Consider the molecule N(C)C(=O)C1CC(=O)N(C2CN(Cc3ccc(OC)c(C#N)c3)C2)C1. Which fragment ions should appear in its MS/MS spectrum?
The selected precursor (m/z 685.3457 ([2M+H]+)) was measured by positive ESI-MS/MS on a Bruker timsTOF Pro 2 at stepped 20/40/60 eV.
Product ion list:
146.060|191 = C9H8NO+
169.102|28
183.113|29 = C9H15N2O2+
343.178|999 = C18H23N4O3+
CCS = 268.6
